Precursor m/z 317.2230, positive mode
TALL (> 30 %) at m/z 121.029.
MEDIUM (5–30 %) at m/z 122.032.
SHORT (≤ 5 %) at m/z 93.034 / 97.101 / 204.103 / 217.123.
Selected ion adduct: [M+H]+. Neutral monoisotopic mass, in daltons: 316.2151. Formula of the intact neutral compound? C19H28N2O2. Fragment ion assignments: 217.123 C14H17O2+, 121.029 C7H5O2+, 93.034 C6H5O+. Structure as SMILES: NC(CNC(=O)c1ccc(OCC2CCCCC2)cc1)C1CC1. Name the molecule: N-(2-amino-2-cyclopropylethyl)-4-(cyclohexylmethoxy)benzamide. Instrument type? Bruker timsTOF Pro 2. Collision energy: 40 eV. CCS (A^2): 195.6.
